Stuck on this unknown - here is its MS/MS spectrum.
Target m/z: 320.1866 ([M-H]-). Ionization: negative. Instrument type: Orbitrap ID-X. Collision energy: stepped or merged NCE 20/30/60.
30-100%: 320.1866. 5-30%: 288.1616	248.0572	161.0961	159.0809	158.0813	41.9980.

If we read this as [M-H]-, the neutral should be 320.1866 + 1.0073 = 321.1939 Da.
10 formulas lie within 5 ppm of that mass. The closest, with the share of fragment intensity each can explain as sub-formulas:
C18H27NO4 -0.4 ppm, 80%
C12H28N5O3P +2.8 ppm, 49%
C15H28FNO5 -4.0 ppm, 55%
C11H24FN7O3 +4.4 ppm, 49%
The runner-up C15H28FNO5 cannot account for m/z 161.0961, which C18H27NO4 explains as C11H13O-.
The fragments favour C18H27NO4 (-0.4 ppm; RDBE 6).
Main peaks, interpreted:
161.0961 C11H13O-, loss of C7H13NO3
159.0809 C11H11O-, loss of C7H15NO3
158.0813 C7H12NO3-, loss of C11H14O
41.9980 CNO-, loss of C17H26O3; cyanate
The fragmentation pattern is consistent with COCCC(C)(O)CNC(=O)C1(c2ccccc2)CCOCC1, formula C18H27NO4.
